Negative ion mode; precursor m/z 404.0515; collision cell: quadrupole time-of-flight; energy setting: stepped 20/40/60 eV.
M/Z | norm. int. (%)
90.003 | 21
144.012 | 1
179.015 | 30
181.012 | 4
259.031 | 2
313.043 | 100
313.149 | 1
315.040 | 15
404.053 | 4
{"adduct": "[M-H]-", "formula": "C15H20ClN3O4S2", "fragments": "313.043 C13H14ClN2O3S-; 90.003 C2H4NOS-", "groups": "amide, sulfonamide, thioether, benzene ring, pyrrolidine, aryl chloride", "smiles": "NC(=O)CSCCC(=O)Nc1ccc(Cl)c(S(=O)(=O)N2CCCC2)c1"}
